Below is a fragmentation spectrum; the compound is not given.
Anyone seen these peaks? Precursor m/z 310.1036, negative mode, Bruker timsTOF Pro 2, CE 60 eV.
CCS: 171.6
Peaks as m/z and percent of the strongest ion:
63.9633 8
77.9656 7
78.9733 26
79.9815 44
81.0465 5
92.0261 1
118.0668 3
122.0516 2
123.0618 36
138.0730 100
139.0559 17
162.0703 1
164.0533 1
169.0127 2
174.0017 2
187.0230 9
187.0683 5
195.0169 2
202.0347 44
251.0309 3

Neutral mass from [M-H]-: 310.1036 + 1.0073 = 311.1109 Da.
Taking C14H18FN3O2S from the 37 candidates at 10 ppm (+1.6 ppm error, RDBE 7).
Working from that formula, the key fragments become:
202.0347 C8H9FNO2S-, loss of C6H8N2
187.0230 C8H8FO2S-, loss of C6H9N3
123.0618 C8H8F-, loss of C6H9N3O2S
79.9815 H2NO2S-, loss of C14H15FN2
78.9733 HNO2S-, loss of C14H16FN2
77.9656 NO2S-, loss of C14H17FN2
63.9633 O2S-, loss of C14H17FN3
Assigned: 4-fluoro-3,5-dimethyl-N-[1-(1-methyl-1H-pyrazol-4-yl)ethyl]benzene-1-sulfonamide / C14H18FN3O2S / Cc1cc(S(=O)(=O)NC(C)c2cnn(C)c2)cc(C)c1F
